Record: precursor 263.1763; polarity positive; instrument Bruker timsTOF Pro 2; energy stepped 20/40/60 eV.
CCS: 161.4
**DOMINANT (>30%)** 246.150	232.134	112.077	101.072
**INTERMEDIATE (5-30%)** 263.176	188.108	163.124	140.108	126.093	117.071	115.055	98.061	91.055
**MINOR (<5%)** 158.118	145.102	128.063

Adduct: [M+H]+
Formula: C15H22N2O2
Groups: amide; primary amine; benzene ring
Smiles: CN(CCN)C(=O)C1CCCOC1c1ccccc1
